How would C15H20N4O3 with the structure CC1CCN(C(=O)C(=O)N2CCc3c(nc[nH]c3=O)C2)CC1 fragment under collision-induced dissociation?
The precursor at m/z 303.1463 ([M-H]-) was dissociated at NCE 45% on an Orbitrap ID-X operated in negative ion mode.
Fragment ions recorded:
#mz	I
176.046	100
303.146	23
149.035	20
177.054	15
133.040	9
41.998	9
148.051	6
161.022	5
149.059	4
121.040	2
90.034	2
137.035	2
